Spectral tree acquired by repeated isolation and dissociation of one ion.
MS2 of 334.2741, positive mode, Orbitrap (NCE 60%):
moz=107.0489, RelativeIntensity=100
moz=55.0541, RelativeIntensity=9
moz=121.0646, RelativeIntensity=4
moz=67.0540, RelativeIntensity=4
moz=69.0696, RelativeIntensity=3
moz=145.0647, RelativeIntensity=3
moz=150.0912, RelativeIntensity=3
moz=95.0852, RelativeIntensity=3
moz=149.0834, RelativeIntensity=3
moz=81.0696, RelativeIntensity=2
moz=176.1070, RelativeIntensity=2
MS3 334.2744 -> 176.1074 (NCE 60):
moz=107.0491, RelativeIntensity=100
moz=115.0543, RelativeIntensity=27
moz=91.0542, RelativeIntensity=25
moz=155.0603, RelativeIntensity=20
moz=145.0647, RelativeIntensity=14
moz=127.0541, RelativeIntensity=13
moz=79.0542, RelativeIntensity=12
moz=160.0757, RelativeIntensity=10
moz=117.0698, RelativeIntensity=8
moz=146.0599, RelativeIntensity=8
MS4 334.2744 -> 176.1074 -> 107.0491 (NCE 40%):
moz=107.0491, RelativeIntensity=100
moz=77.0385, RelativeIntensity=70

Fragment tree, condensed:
C21H36NO2+ -(C10H22O)-> C11H14NO+ -(C4H7N)-> C7H7O+
- Adduct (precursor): [M+H]+
- Write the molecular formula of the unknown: C21H35NO2
- Structure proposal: CCC(C)CC(C)C=CCCC(O)C(Cc1ccc(O)cc1)NC
- Which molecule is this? 4-[(E)-3-Hydroxy-8,10-dimethyl-2-(methylamino)dodec-6-enyl]phenol
- Most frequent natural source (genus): Pseudallescheria
